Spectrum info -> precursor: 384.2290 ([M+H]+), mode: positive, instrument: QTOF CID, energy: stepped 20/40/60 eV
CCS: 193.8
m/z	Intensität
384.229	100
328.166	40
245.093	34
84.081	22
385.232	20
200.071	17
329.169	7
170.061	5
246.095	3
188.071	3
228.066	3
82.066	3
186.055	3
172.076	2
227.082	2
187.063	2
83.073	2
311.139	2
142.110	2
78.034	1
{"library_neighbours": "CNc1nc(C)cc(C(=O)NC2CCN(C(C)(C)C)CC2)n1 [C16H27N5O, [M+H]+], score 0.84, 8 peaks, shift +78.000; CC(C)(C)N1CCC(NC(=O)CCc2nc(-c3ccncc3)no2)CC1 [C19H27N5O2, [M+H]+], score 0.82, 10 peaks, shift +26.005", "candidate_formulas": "C22H29N3O3 (+2.2 ppm), C12H30FN9O2S (-2.6 ppm), C20H26FN7 (-4.3 ppm); 48 CHNOPSFCl formulas within 10 ppm", "formula": "C22H29N3O3", "precursor_ion": "C22H30N3O3+", "groups": "amide, tertiary amine, benzene ring, pyridine, piperidine", "smiles": "CC(C)(C)N1CCC(NC(=O)COc2ccc(Oc3ccccn3)cc2)CC1"}
